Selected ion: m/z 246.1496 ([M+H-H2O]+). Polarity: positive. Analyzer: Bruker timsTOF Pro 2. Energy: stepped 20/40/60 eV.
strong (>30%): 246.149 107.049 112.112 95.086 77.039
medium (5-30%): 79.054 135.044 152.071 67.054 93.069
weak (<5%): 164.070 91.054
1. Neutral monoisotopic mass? 263.1521
2. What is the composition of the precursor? C15H20NO2+
3. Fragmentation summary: 112.112 C7H14N+; 107.049 C7H7O+; 95.086 C7H11+
4. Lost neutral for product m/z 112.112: C8H6O2
5. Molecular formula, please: C15H21NO3
6. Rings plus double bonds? 6
7. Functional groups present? amide; phenol; alcohol; benzene ring
8. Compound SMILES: O=C(Cc1ccccc1O)NCC1CCCCC1O
